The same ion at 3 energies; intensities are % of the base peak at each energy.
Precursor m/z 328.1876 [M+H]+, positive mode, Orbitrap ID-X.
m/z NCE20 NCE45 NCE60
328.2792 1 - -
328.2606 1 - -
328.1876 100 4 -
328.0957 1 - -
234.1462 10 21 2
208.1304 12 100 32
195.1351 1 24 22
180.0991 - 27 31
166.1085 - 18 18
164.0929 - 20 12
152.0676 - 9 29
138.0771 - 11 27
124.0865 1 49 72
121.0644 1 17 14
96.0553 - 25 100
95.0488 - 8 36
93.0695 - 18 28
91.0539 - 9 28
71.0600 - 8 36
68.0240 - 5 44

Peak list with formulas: 234.1462 C10H16N7+, 208.1304 C8H14N7+, 195.1351 C8H15N6+, 180.0991 C6H10N7+, 166.1085 C7H12N5+, 164.0929 C7H10N5+, 138.0771 C5H8N5+, 121.0644 C8H9O+. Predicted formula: C16H21N7O. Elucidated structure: CCNc1nc(NCC)nc(N(C#N)CCOc2ccccc2)n1.
